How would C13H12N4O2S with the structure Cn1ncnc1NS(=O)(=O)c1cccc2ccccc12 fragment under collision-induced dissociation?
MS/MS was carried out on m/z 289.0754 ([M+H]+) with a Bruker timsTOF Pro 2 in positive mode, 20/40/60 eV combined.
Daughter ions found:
77.0387 6 [C6H5+] | 97.0511 16 [C3H5N4+] | 98.0588 11 | 115.0544 3 | 126.0465 4 [C10H6+] | 127.0546 100 [C10H7+] | 143.0495 3 | 161.0132 10 [C3H5N4O2S+] | 191.0168 6 [C10H7O2S+] | 223.0984 5 | 225.1140 3 | 289.0763 58 [C13H13N4O2S+]
